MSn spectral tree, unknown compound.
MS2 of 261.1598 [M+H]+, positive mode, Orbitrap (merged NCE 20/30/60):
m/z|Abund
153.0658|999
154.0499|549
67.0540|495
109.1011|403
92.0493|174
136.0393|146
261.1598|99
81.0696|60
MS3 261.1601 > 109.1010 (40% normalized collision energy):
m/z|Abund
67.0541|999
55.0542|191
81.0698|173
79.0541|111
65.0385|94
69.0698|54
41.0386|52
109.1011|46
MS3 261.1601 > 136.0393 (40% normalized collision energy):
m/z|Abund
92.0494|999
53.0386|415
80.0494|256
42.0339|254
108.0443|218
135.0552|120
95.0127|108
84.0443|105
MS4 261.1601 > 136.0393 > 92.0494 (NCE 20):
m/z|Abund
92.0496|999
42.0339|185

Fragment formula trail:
C15H21N2O2+ -(C7H8N2O2)-> C8H13+
C15H21N2O2+ -(C8H15N)-> C7H6NO2+ -(CO2)-> C6H6N+
formula	C15H20N2O2
smiles	Cn1ccc(=O)c(C(=O)NC2CCCC3(CC3)C2)c1
